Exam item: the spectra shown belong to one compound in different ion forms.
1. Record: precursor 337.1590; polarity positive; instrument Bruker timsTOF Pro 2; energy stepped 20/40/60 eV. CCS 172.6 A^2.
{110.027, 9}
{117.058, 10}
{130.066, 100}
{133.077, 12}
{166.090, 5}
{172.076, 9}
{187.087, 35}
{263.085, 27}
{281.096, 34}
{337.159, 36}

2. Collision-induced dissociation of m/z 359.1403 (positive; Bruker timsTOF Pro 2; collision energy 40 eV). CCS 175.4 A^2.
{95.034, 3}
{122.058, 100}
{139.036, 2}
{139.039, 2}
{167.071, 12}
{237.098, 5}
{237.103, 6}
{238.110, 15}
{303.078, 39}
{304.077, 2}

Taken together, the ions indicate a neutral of 336.1517 from 337.1590 as [M+H]+; 336.1511 from 359.1403 as [M+Na]+.
Molecular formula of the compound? C17H24N2O3S
What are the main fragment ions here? from the [M+H]+ precursor, 281.096 C13H17N2O3S+, 263.085 C13H15N2O2S+, 187.087 C11H11N2O+, 130.066 C9H8N+, 117.058 C8H7N+
Suggested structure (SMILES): C(Cn1ccc2ccccc21)C(=O)NCCS(=O)(=O)C(C)(C)C
Record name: 3-(1H-indol-1-yl)-N-[2-(2-methylpropane-2-sulfonyl)ethyl]propanamide
